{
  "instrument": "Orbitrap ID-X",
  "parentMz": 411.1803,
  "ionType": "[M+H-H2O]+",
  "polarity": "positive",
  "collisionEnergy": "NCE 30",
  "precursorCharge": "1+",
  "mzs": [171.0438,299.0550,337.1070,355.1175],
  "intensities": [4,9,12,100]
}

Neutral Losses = C4H8 (butene) to 355.1175
Formula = C24H28O7
Name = Garcinone d
Smiles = COc1c(O)cc2oc3cc(O)c(CC=C(C)C)c(O)c3c(=O)c2c1CCC(C)(C)O
Main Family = Clusiaceae
